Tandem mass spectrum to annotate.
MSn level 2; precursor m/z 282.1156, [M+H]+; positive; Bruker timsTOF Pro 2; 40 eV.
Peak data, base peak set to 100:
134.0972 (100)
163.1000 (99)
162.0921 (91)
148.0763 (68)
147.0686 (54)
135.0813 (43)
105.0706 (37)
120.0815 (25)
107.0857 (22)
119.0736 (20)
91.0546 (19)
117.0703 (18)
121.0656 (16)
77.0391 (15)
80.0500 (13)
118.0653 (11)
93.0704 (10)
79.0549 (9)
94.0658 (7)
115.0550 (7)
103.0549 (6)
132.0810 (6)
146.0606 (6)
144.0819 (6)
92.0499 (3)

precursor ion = C14H20NO3S+
formula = C14H19NO3S
groups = aniline nitrogen, sulfonamide, benzene ring
smiles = Cc1cc(C)c2c(c1)N(S(=O)(=O)C1(C)CC1)CCO2
